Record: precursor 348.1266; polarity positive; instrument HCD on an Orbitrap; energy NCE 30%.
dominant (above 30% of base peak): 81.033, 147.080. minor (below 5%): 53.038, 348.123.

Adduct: [M+H]+
Candidate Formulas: C18H21NO4S (+0.6 ppm), C11H18F5N5S (-2.8 ppm), C14H20F2N3O3P (-4.9 ppm); 36 CHNOPSFCl formulas within 5 ppm
Formula: C18H21NO4S
Fragments: 147.080 C10H11O+, 81.033 C5H5O+
Rdbe: 9
Smiles: Cc1cc(C)c(C(=O)N2CC(S(=O)(=O)Cc3ccco3)C2)c(C)c1
